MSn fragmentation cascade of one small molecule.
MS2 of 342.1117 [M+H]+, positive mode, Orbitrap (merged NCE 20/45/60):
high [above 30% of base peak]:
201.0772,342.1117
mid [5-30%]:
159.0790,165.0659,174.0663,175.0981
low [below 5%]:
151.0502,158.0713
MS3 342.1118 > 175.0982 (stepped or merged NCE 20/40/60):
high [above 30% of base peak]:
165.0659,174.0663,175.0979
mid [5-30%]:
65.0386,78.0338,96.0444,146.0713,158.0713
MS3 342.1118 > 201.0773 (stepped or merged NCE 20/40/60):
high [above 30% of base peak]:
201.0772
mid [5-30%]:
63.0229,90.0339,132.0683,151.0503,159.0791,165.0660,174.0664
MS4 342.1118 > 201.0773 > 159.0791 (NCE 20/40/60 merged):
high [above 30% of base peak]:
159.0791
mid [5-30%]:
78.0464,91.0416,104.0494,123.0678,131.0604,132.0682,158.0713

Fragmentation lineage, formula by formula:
C17H17ClN5O+ -(C8H6ClNO)-> C9H11N4+
C17H17ClN5O+ -(C7H8ClN)-> C10H9N4O+ -(CNO)-> C9H9N3+
Suggest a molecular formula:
C17H16ClN5O
Structure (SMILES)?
O=C(NCc1cccc(Cl)c1)NCc1ccnc(-n2ccnc2)c1
